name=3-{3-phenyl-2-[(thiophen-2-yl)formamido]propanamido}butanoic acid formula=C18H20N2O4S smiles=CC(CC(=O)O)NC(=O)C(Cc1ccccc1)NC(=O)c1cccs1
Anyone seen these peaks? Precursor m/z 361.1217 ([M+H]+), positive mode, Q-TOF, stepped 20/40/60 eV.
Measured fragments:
above 30% of base peak | 110.990 [C5H3OS+], 230.064 [C13H12NOS+]
5-30% | 104.071 [C4H10NO2+], 258.059 [C14H12NO2S+]
below 5% | 112.986, 82.995 [C4H3S+], 120.081 [C8H10N+], 232.060
